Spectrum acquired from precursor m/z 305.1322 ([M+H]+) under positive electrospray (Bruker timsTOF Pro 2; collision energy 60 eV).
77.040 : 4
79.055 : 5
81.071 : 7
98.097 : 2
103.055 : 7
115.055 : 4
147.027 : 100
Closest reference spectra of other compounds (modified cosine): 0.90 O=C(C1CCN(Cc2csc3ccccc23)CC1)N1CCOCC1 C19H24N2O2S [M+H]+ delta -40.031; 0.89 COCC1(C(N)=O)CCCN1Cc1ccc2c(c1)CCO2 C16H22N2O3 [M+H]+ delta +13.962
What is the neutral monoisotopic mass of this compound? 304.1245
Based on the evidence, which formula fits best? C16H20N2O2S
Determine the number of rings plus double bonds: 8
Canonical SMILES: O=C(NCc1cc2ccccc2s1)NCC1CCCC1O
